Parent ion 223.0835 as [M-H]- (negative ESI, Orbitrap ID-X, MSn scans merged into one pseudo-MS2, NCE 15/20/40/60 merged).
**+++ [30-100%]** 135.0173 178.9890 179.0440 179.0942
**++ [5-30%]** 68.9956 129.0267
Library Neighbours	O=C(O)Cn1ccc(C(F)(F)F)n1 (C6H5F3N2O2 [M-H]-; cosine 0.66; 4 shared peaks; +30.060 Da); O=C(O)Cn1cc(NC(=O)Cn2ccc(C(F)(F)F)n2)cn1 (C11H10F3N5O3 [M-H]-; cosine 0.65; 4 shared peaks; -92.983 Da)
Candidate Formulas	C7H14F2N4S (+0.2 ppm), C9H12N4O3 (-0.7 ppm), C9H20O2S2 (+1.4 ppm)
Formula	C9H12N4O3
Fragments	179.0942 C8H11N4O-
Groups	carboxylic acid; amide; pyrrolidine
Smiles	O=C(O)c1cn(CC(=O)N2CCCC2)nn1
